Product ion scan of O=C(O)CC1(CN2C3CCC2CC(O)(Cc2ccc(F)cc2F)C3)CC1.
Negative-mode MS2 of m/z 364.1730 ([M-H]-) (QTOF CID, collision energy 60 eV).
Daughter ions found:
MZ, intensity
93.015, 20
107.030, 43
113.020, 16
127.037, 100
147.063, 12
173.078, 9
173.082, 4
174.083, 5
175.057, 6
184.058, 9
282.165, 8
